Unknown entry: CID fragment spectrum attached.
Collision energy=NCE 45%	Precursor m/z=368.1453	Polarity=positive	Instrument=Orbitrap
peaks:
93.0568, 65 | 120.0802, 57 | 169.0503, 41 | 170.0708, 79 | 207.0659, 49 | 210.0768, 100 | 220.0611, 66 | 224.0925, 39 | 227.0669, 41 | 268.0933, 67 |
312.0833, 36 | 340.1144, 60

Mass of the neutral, [M+H]+ basis: 368.1453 - 1.0073 = 367.1380 Da
Formula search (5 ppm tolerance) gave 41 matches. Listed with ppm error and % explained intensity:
C13H22FN3O8 -2.9 ppm, 89%
C9H18F5N7O3 -3.0 ppm, 86%
C17H17N7O3 -3.4 ppm, 100%
The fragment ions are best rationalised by C17H17N7O3 (delta -3.4 ppm, RDBE 13).
Interpretation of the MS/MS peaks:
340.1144 C15H14N7O3+, loss of ethylene (C2H4)
312.0833 C13H10N7O3+, loss of C4H8
268.0933 C12H10N7O+, loss of C5H8O2
120.0802 C8H10N+, loss of C9H8N6O3
93.0568 C6H7N+, loss of C11H11N6O3
Cleaved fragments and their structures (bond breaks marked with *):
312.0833 *OC(=O)Cc1nnc2c(N(*)c3ccccc3)nc3nonc3n12
120.0802 *N(CC)c1ccccc1
93.0568 *N(*)c1ccccc1
Identify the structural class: Amines
Pretty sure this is CCOC(=O)Cc1nnc2c(N(CC)c3ccccc3)nc3nonc3n12 - formula checks out as C17H17N7O3.
